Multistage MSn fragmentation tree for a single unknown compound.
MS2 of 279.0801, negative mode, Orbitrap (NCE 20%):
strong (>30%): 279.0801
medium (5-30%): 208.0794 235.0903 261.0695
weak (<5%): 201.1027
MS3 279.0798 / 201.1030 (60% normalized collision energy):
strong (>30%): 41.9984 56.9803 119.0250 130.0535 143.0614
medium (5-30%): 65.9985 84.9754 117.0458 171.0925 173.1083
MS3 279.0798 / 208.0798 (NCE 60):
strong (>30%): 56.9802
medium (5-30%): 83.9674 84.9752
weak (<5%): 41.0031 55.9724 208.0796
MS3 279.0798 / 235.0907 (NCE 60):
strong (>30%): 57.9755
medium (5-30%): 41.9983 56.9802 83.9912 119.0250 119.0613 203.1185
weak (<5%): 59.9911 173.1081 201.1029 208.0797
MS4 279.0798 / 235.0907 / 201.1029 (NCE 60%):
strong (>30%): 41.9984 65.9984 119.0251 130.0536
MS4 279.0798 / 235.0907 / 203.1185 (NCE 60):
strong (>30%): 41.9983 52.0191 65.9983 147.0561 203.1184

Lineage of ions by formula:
C13H15N2O3S-, minus C2HNO2 gives C11H14NOS-
C13H15N2O3S-, minus CO2 gives C12H15N2OS-, minus H2S gives C12H13N2O-
C13H15N2O3S-, minus CO2 gives C12H15N2OS-, minus S gives C12H15N2O-
adduct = [M-H]-
formula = C13H16N2O3S
smiles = C(=O)(O)C1CC2CCCCC2N1C(=O)c1cscn1
